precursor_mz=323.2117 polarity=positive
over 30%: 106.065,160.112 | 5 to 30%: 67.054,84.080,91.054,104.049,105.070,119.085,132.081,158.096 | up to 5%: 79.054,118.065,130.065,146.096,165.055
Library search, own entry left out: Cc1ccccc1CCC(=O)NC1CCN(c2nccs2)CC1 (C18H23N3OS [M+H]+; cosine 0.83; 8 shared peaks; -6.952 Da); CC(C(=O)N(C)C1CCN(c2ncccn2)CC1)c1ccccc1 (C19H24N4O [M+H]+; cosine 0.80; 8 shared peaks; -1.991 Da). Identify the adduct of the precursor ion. [M+H]+. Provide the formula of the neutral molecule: C21H26N2O. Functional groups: amide; aniline nitrogen; benzene ring; pyrrolidine. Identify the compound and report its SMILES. Cc1ccccc1CCC(=O)NCC1CCCN1c1ccccc1. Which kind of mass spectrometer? Orbitrap ID-X. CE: NCE 60%.
